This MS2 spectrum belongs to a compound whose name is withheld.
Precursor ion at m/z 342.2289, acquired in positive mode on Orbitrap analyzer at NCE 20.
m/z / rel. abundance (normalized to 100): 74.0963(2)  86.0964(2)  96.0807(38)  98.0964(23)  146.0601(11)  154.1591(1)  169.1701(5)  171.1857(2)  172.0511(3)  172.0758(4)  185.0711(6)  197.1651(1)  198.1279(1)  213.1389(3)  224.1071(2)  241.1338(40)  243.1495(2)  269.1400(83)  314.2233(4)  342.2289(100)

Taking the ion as [M+H]+, the neutral mass is 342.2289 - 1.0073 = 341.2216 Da.
How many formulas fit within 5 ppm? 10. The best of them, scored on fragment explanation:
C19H27N5O +0.2 ppm, 100%
C11H29ClFN9 -0.7 ppm, 76%
C19H35NS2 +1.6 ppm, 64%
C11H31N7O3S +2.1 ppm, 69%
C11H29ClFN9 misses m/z 197.1651; C19H27N5O gets it as C11H21N2O+.
Top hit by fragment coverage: C19H27N5O [+0.2 ppm, RDBE 9]
Reading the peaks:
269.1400 C15H17N4O+, loss of C4H11N
169.1701 C10H21N2+, loss of C9H7N3O
98.0964 C6H12N+, loss of C13H16N4O
96.0807 C6H10N+, loss of C13H18N4O
In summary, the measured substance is CC(C)N(C)CC1CCN(C(=O)c2n[nH]nc2-c2ccccc2)CC1, of composition C19H27N5O.
